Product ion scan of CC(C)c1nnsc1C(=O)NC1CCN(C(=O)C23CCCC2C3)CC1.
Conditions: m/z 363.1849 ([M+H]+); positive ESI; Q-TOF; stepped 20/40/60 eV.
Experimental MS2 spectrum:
tall (above 30% of base peak): 109.0650 81.0700. medium (5-30%): 79.0543 335.1791 235.1446 192.1387 363.1852. short (below 5%): 77.0386 153.0662 84.0807 127.0216 227.1218.
